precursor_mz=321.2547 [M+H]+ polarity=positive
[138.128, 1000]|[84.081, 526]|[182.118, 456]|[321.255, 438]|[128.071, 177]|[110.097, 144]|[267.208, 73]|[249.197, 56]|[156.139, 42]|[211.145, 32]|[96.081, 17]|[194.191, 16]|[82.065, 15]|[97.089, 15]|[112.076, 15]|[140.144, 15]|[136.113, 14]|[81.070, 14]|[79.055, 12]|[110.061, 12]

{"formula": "C19H32N2O2", "fragments": "267.208 C15H27N2O2+, 249.197 C15H25N2O+, 182.118 C10H16NO2+, 156.139 C9H18NO+, 138.128 C9H16N+, 128.071 C6H10NO2+, 110.097 C7H12N+, 84.081 C5H10N+", "diagnostic_ions": "84.081 = tetrahydropyridinium (piperidine type)", "rdbe": "5", "smiles": "O=C(NC1CC1C1CCCCC1)N1CCCC(OC2CCC2)C1", "name": "3-cyclobutoxy-N-[(1R,2S)-2-cyclohexylcyclopropyl]piperidine-1-carboxamide", "instrument": "Bruker timsTOF Pro 2", "collision_energy": "stepped 20/40/60 eV"}
